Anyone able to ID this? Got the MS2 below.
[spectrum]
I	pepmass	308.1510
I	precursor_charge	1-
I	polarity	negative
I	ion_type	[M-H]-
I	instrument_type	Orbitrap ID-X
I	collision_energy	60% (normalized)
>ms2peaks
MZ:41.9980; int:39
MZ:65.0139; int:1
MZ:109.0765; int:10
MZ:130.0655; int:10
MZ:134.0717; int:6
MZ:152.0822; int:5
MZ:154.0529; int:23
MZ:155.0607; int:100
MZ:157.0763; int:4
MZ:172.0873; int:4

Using [M-H]-, the arithmetic 308.1510 + 1.0073 gives 309.1583 Da for M.
Considering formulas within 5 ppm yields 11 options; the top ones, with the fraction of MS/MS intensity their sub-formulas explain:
C9H23N7O3S -0.1 ppm, 27%
C17H19N5O -2.2 ppm, 100%
C9H21ClFN9 -3.1 ppm, 59%
C17H19N5O explains m/z 41.9980 as CNO-, a fragment for which C9H21ClFN9 has no subformula.
C17H19N5O (-2.2 ppm, RDBE 11) gives the best fit to the product ions.
Major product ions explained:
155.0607 C10H7N2-, loss of C7H11N3O
154.0529 C10H6N2-, loss of C7H12N3O
130.0655 C9H8N-, loss of C8H10N4O
109.0765 C6H9N2-, loss of C11H9N3O
41.9980 CNO-, loss of C16H18N4; cyanate
Portions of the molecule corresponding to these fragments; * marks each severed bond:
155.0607 *N=Cc1c(C)[nH]c2ccccc12
130.0655 *c1c(C)[nH]c2ccccc12
109.0765 *c1cc(C(C)C)[nH]n1
Formula C17H19N5O - structure Cc1[nH]c2ccccc2c1C=NNC(=O)c1cc(C(C)C)[nH]n1.
Exact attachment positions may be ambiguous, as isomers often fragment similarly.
